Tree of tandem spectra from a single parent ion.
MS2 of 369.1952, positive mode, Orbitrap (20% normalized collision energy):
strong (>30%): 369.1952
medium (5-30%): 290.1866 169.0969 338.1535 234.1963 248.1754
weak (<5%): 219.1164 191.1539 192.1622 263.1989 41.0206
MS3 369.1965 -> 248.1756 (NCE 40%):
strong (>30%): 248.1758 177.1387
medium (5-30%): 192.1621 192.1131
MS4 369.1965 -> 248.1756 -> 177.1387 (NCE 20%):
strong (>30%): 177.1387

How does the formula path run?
C17H29N4O3S+ -(C3H7NO2S)-> C14H22N3O+
adduct	[M+H]+
formula	C17H28N4O3S
smiles	CN=S1(=O)CCC2(CC1)CN(C(=O)c1nc[nH]c1C(C)(C)C)CCO2
